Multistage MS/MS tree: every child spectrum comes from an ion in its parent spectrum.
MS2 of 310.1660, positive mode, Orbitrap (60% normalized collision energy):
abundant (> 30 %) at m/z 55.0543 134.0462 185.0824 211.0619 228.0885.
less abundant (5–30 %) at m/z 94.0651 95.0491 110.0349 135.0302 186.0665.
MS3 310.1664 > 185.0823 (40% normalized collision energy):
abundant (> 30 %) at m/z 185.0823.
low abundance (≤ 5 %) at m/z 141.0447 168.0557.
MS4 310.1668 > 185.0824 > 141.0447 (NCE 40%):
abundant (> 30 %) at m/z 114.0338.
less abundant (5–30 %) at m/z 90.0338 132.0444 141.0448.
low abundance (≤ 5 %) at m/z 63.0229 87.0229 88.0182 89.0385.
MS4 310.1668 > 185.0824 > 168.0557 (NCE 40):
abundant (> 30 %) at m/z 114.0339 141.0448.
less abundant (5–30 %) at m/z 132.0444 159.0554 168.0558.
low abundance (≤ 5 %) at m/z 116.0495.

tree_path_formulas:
C17H20N5O+ -(C7H11NO)-> C10H9N4+ -(CH4N2)-> C9H5N2+
C17H20N5O+ -(C7H11NO)-> C10H9N4+ -(H3N)-> C10H6N3+
{"adduct": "[M+H]+", "formula": "C17H19N5O", "smiles": "c1ccc(Oc2nc(NC3CCCCC3)c3[nH]cnc3n2)cc1"}
